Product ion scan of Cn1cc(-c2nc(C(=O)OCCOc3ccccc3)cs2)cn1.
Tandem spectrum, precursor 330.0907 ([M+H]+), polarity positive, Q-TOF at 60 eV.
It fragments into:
192.024	10	C8H6N3OS+
164.029	23	C7H6N3S+
137.017	6
132.056	6
125.017	2
120.056	100
107.048	2	C7H7O+
103.055	4	C8H7+
93.045	3
91.055	8	C7H7+
77.039	30	C6H5+
